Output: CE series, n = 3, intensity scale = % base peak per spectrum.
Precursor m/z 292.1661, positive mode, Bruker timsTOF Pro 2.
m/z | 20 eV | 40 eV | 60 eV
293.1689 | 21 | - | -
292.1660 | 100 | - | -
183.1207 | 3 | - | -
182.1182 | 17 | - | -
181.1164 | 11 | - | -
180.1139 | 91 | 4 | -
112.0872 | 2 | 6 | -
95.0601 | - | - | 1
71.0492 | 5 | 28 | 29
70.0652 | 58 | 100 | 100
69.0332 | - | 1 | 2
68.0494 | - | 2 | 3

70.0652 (C4H8N+) becomes the base peak at high energy, while 292.1660 (C15H22N3O3+) holds that role at low energy.
adduct	[M+H]+
fragments	182.1182 C10H16NO2+; 180.1139 C9H14N3O+; 71.0492 C4H7O+; 70.0652 C4H8N+
formula	C15H21N3O3
smiles	O=C(CC1CCCO1)N1CCCC1c1noc(C2CC2)n1
